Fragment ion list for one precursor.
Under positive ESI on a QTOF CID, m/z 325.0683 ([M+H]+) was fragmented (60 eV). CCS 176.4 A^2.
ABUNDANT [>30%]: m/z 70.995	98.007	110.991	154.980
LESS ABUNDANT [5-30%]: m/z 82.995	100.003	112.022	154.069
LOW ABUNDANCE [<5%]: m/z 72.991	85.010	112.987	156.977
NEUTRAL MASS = 324.0602
PRECURSOR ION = C14H17N2O3S2+
FORMULA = C14H16N2O3S2
RDBE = 8
SMILES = CC(C)(C)c1nc(CNC(=O)c2ccc(C(=O)O)s2)cs1
NAME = 5-{[(2-tert-butyl-1,3-thiazol-4-yl)methyl]carbamoyl}thiophene-2-carboxylic acid
